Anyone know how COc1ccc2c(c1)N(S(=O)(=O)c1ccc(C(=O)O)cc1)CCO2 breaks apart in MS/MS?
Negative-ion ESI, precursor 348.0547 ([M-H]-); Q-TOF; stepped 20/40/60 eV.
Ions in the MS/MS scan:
76.032   0.21
120.022   0.12
139.994   1.00
149.048   0.05
154.010   0.02
164.072   0.07
183.984   0.05
240.103   0.05
304.066   0.80
348.055   0.42
Collision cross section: 180.8
